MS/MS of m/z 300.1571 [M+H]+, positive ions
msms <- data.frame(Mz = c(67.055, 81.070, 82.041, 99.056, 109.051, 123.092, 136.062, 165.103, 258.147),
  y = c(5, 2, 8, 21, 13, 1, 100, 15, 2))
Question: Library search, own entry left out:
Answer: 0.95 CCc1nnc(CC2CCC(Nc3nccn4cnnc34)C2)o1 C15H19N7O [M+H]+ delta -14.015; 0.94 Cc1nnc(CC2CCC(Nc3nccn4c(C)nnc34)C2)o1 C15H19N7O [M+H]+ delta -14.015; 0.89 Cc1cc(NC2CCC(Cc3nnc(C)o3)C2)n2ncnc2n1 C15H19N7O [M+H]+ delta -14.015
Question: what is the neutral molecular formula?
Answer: C14H17N7O
Question: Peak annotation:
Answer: 165.103 C9H13N2O+, 136.062 C5H6N5+, 99.056 C4H7N2O+
Question: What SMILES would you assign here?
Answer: c1(NC2CCC(Cc3nnc(C)o3)C2)nccn2cnnc12
Question: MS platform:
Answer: Bruker timsTOF Pro 2
Question: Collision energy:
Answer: 40 eV
Question: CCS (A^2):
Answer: 166.4
